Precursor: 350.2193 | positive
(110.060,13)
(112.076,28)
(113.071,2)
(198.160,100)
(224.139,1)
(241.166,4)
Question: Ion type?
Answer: [M+H]+
Question: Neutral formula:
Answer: C17H27N5O3
Question: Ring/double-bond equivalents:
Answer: 7
Question: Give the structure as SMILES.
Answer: C1CCCN(C(=O)N2CCN(C(=O)NCc3cnc(CC)o3)CC2)C1
Question: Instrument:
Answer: Orbitrap ID-X
Question: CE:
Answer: 20% (normalized)
